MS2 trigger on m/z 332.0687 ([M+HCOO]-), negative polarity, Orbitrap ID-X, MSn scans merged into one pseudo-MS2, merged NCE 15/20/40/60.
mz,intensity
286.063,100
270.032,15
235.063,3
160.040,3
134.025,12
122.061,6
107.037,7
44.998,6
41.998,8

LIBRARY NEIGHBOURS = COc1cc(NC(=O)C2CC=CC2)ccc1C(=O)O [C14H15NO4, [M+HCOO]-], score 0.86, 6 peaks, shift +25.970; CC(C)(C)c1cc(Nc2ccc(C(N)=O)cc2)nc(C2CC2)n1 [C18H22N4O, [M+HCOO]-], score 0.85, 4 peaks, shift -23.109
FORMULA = C16H14ClNO2
FRAGMENTS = 286.063 C16H13ClNO2-, 270.032 C15H9ClNO2-, 134.025 C7H4NO2-
DIAGNOSTIC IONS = 41.998 = cyanate
SMILES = COc1cccc(NC(=O)C=Cc2ccc(Cl)cc2)c1
